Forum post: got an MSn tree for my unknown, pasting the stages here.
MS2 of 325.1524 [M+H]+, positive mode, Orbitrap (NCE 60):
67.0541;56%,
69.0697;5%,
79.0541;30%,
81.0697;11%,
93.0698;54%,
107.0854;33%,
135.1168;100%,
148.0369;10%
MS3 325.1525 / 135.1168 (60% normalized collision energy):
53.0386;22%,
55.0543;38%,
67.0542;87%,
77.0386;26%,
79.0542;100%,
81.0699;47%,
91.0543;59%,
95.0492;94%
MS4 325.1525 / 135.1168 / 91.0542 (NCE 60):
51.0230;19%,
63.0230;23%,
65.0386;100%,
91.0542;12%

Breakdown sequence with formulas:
C17H20F3N2O+, minus C7H5F3N2O gives C10H15+, minus C3H8 gives C7H7+
Deduce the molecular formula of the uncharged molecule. C17H19F3N2O. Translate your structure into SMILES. O=C(Nc1ccc(F)c(F)c1F)NC12CC3CC(CC(C3)C1)C2.
